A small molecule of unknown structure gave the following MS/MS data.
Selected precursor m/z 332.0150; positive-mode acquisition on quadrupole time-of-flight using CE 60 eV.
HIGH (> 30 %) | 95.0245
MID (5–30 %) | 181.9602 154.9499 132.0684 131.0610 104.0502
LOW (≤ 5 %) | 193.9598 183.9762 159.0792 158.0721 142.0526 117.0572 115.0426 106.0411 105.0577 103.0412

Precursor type [M+H]+; M(neutral) = 332.0150 - 1.0073 = 331.0077 Da.
Allowing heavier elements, C13H10BrN5O fits at +2.6 ppm (RDBE 11).
Annotated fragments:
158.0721 C9H8N3+, loss of C4H3BrN2O
154.9499 C6H4Br+, loss of C7H7N5O
95.0245 C4H3N2O+, loss of C9H8BrN3
For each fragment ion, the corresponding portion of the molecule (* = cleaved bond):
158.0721 *Nc1cnn(-c2ccccc2*)c1
154.9499 *c1ccccc1Br
95.0245 *C(=O)c1cc[nH]n1
These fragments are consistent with N-[1-(2-bromophenyl)-1H-pyrazol-4-yl]-1H-pyrazole-3-carboxamide, C13H10BrN5O (O=C(Nc1cnn(-c2ccccc2Br)c1)c1cc[nH]n1).
